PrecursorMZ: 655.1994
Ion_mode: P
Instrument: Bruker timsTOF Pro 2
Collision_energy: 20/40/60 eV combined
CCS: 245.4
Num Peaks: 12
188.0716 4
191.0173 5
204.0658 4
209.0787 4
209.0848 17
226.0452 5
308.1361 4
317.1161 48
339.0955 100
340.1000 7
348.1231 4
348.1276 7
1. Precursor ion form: [2M+Na]+
2. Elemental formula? C16H16N2O5
3. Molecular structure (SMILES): Cc1nc(-c2ccccc2)oc1C(=O)N1CCOCC1C(=O)O
